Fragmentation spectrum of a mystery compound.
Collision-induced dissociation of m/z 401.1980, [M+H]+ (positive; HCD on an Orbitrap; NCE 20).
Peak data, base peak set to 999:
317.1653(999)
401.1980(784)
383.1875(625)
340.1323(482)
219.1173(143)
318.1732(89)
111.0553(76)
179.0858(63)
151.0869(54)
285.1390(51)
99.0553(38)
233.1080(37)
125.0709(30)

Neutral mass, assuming [M+H]+: 401.1980 - 1.0073 = 400.1907 Da.
Only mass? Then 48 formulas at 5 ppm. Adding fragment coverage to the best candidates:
C15H26FN8O2P +1.7 ppm, 98%
C24H24N4O2 +2.0 ppm, 100%
C14H22F2N10O2 +3.0 ppm, 98%
On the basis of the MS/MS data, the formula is C24H24N4O2 (+2.0 ppm; 15 rings and double bonds).
MS2 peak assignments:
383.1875 C24H23N4O+, loss of water (H2O)
340.1323 C23H18NO2+, loss of CH7N3
318.1732 C21H22N2O+, loss of C3H3N2O
317.1653 C21H21N2O+, loss of C3H4N2O
219.1173 C17H15+, loss of C7H10N4O2
179.0858 C14H11+, loss of C10H14N4O2
151.0869 C8H11N2O+, loss of C16H14N2O
Fragments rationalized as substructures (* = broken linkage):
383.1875 *Cc1cc(-c2ccccc2)cc(C2(C(C)C)C(C#N)=C(N)Oc3n[nH]c(C)c32)c1
318.1732 *c1n[nH]c(C)c1C(*)(c1cc(CO)cc(-c2ccccc2)c1)C(C)C
317.1653 *c1n[nH]c(C)c1C(*)(c1cc(CO)cc(-c2ccccc2)c1)C(C)C
Hit: SHIN1, C24H24N4O2, NC1=C(C#N)C(c2cc(CO)cc(-c3ccccc3)c2)(C(C)C)c2c(n[nH]c2C)O1
